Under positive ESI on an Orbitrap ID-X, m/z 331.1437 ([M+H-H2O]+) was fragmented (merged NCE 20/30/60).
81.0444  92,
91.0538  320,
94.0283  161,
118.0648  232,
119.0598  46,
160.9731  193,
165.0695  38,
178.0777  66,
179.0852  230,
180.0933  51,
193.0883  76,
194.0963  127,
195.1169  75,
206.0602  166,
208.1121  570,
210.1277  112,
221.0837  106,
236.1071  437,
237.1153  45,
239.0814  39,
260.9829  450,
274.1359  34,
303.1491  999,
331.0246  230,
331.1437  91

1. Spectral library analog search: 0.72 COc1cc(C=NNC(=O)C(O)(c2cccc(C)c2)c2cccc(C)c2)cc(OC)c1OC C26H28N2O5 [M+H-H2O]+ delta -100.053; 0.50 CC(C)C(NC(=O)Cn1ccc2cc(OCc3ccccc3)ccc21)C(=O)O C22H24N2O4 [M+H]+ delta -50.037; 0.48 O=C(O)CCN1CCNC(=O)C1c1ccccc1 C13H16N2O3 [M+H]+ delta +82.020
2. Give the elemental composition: C21H20N2O3
3. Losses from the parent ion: CO (carbon monoxide) to 303.1491
4. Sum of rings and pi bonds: 13
5. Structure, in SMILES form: Cc1ccc(C(O)(C(=O)NN=Cc2ccco2)c2ccc(C)cc2)cc1
